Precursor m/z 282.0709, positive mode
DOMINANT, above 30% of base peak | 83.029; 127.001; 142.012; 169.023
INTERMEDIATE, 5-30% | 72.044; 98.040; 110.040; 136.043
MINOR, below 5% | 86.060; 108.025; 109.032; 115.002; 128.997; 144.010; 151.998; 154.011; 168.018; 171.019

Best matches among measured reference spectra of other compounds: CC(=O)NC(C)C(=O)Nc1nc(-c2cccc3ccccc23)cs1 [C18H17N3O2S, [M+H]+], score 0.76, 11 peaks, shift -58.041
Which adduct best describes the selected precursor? [M+H]+
Formula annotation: C12H12FN3O2S
Report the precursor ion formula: C12H13FN3O2S+
Determine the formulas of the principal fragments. 169.023 C7H6FN2S+, 151.998 C7H3FNS+, 72.044 C3H6NO+
Structural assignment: n1c(NC(=O)CCNC(C)=O)sc2cc(F)ccc12
Instrument: Bruker timsTOF Pro 2
Collision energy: 60 eV
Collision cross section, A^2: 158.5
